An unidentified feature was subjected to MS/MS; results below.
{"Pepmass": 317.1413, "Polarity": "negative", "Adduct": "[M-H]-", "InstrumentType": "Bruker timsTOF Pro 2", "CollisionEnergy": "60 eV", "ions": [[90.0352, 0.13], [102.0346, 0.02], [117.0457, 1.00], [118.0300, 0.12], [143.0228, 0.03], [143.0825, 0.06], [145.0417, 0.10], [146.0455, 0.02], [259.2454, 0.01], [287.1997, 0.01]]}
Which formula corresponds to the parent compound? C19H18N4O. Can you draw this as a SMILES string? CC(C)c1ccc(-c2noc(CNc3ccc(C#N)cc3)n2)cc1.
